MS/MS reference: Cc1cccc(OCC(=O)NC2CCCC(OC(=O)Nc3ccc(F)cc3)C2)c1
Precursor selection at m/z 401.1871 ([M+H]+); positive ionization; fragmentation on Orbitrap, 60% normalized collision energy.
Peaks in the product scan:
small peaks, ≤ 5 %: m/z 149.059 [C9H9O2+],98.096 [C6H12N+],53.038 [C4H5+],139.099 [C8H13NO+],166.086 [C9H12NO2+],138.034 [C7H5FNO+],95.049 [C6H7O+]
mid-size peaks, 5–30 %: m/z 93.069 [C7H9+],79.054 [C6H7+],91.054 [C7H7+],110.096 [C7H12N+],119.060,81.033 [C5H5O+]
big peaks, > 30 %: m/z 121.064 [C8H9O+],81.069 [C6H9+],109.064 [C7H9O+]
